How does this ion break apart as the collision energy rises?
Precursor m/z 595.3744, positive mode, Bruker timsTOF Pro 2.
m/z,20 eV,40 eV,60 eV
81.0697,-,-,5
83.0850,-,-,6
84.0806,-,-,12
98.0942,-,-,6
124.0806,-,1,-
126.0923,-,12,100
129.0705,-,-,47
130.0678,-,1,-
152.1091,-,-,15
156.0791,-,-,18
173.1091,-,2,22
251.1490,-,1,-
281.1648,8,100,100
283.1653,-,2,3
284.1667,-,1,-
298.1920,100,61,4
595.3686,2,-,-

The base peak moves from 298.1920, C18H24N3O+, at the lowest energy to 126.0923, C7H12NO+, at the highest.
Adduct: [2M+H]+
Formula: C18H23N3O
Smiles: CC1(C)NC(=O)CCC1NC1CC(C#N)(c2ccccc2)C1
